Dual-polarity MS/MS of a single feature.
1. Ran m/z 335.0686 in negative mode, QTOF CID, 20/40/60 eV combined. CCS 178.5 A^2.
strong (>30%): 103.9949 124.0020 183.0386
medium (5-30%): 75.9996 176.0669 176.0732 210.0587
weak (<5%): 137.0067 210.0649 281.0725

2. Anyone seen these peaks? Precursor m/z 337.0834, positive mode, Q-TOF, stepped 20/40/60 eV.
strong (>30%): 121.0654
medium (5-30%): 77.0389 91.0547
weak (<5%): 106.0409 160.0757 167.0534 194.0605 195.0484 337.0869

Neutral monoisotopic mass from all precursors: 336.0759 from 335.0686 as [M-H]-, 336.0761 from 337.0834 as [M+H]+.
Suggest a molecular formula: C13H15F3N2O3S
Fragmentation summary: from the [M+H]+ precursor, 91.0547 C7H7+; 77.0389 C6H5+
Identify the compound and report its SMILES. c1c(CSCC(=O)NC(=O)NCC(F)(F)F)cccc1OC
